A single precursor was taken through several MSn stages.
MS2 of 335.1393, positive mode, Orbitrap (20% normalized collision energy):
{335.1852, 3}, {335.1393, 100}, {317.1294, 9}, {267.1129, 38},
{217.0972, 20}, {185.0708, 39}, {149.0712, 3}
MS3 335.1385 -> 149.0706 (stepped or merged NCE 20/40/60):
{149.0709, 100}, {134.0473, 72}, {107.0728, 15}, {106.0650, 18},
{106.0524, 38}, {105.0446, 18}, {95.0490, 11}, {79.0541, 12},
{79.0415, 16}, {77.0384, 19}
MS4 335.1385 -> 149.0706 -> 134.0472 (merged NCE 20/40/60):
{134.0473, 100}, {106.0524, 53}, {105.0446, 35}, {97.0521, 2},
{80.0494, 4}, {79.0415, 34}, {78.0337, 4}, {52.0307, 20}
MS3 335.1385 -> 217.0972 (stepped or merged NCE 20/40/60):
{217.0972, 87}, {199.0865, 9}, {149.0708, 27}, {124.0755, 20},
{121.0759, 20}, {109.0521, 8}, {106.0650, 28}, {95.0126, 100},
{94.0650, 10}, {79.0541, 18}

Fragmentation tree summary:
C20H19N2O3+ -(C12H10O2)-> C8H9N2O+ -(CH3)-> C7H6N2O+
C20H19N2O3+ -(C8H6O)-> C12H13N2O2+
- Which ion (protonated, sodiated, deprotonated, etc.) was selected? [M+H]+
- Empirical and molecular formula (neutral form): C20H18N2O3
- Deduced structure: Cc1ccc(NC(=O)c2ccco2)cc1NC(=O)Cc1ccccc1
